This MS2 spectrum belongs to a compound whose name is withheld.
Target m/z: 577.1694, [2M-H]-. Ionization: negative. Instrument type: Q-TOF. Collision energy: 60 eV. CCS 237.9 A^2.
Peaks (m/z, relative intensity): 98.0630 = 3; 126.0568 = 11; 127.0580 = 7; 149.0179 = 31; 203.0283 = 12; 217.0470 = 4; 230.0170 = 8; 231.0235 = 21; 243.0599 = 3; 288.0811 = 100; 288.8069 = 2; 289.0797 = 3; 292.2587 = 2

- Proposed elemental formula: C14H15N3O2S
- Molecular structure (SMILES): CCN1CC(C(=O)Nc2ccc3scnc3c2)CC1=O
